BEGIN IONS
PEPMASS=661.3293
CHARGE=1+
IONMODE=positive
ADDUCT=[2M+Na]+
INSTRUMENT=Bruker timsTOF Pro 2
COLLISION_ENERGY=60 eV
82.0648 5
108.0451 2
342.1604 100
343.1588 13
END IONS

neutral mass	319.1696
formula	C17H22FN3O2
smiles	COC1CC(C(=O)NCCc2c[nH]c3ccc(F)cc23)N(C)C1
name	(2S,4S)-N-[2-(5-fluoro-1H-indol-3-yl)ethyl]-4-methoxy-1-methylpyrrolidine-2-carboxamide
